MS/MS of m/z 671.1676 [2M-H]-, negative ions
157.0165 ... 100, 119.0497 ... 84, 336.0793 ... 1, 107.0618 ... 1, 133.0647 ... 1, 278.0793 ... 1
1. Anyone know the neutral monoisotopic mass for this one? 336.0877
2. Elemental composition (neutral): C16H17ClN2O4
3. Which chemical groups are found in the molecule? carboxylic acid; amide; benzene ring; aryl chloride
4. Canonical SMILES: CC(NC(=O)c1cc(Cl)cn1C)c1ccc(OCC(=O)O)cc1
5. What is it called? 2-(4-{1-[(4-chloro-1-methyl-1H-pyrrol-2-yl)formamido]ethyl}phenoxy)acetic acid
6. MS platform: Bruker timsTOF Pro 2
7. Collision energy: 60 eV
8. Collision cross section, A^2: 255.7
